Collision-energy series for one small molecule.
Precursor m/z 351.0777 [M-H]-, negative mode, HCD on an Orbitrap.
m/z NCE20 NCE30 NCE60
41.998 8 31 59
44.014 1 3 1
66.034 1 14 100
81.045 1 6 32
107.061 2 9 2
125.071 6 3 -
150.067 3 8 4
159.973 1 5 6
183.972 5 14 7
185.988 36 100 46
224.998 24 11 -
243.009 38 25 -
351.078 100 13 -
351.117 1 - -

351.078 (C16H17Cl2N4O-) rules the low-energy spectrum, and 66.034 (C4H4N-) rules the high-energy one.
{"fragments": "243.009 C10H9Cl2N2O-, 224.998 C10H7Cl2N2-, 185.988 C8H6Cl2N-, 183.972 C8H4Cl2N-, 81.045 C4H5N2-, 66.034 C4H4N-, 41.998 CNO-", "formula": "C16H18Cl2N4O", "smiles": "Cc1cc(C(=O)N2CCCN(c3ccc(Cl)c(Cl)c3)CC2)n[nH]1", "name": "1-(3,4-dichlorophenyl)-4-(3-methyl-1H-pyrazole-5-carbonyl)-1,4-diazepane"}
